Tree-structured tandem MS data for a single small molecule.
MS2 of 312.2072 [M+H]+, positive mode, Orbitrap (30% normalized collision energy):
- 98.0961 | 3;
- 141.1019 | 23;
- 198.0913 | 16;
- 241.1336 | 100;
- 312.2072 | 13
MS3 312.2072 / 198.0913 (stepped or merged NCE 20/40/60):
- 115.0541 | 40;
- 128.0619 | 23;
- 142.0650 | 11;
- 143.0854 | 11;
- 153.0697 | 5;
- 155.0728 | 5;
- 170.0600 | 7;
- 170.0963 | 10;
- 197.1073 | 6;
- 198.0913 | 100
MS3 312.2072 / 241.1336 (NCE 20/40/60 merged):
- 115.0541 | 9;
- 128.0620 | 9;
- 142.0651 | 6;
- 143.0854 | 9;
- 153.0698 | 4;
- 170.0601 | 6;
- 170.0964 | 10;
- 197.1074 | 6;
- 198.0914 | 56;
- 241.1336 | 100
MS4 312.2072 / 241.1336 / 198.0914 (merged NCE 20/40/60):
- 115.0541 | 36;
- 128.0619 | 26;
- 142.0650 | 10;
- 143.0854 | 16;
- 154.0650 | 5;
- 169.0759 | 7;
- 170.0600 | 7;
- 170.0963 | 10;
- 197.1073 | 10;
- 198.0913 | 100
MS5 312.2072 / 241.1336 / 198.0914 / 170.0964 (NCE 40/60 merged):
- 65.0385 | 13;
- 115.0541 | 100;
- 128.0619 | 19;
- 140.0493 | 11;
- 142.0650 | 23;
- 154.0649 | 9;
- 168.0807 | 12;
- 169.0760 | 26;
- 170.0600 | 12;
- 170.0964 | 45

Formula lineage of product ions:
C19H26N3O+, minus C6H14N2 gives C13H12NO+
C19H26N3O+, minus C4H9N gives C15H17N2O+, minus C2H5N gives C13H12NO+, minus CO gives C12H12N+
Candidate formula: C19H25N3O. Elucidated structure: CCn1cc(-c2ccccc2)cc1C(=O)NCCN1CCCC1. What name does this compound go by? 1-ETHYL-4-PHENYL-N-[2-(PYRROLIDIN-1-YL)ETHYL]-1H-PYRROLE-2-CARBOXAMIDE.
